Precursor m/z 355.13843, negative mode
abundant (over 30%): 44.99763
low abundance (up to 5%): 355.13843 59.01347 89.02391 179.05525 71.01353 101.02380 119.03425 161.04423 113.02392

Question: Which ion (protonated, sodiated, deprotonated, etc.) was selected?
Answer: [M+HCOO]-
Question: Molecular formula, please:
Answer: C16H22O6
Question: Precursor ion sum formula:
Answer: C17H23O8-
Question: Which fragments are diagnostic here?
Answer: 59.01347 = acetate or sugar cross-ring ion
Question: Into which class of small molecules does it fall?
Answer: Fatty Acyls
Question: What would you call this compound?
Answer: (2R,3R,4S,5S,6R)-2-[(E)-dec-8-en-4,6-diynoxy]-6-(hydroxymethyl)oxane-3,4,5-triol
Question: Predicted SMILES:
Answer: CC=CC#CC#CCCCOC1OC(CO)C(O)C(O)C1O
Question: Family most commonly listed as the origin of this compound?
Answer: Asteraceae
Question: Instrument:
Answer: Orbitrap ID-X, MSn scans merged into one pseudo-MS2
Question: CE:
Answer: stepped or merged NCE 15/20/40/60
